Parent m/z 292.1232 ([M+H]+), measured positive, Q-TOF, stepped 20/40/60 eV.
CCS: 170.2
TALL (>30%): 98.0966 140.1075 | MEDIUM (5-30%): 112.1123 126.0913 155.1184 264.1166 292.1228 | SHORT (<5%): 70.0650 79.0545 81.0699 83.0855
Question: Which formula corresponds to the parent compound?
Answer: C13H17N5OS
Question: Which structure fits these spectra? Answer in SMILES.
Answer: O=C(Cn1nnc(-c2cccs2)n1)N1CCCCCC1
